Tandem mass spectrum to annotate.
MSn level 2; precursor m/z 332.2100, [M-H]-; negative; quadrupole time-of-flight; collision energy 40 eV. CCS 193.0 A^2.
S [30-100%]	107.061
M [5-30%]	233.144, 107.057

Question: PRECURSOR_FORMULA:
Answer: C17H26N5O2-
Question: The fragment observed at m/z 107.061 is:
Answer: C6H7N2-
Question: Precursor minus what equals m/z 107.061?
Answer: C11H19N3O2
Question: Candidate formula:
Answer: C17H27N5O2
Question: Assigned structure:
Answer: CCc1ncncc1C(=O)NC1CCN(C(=O)NC(C)(C)C)CC1
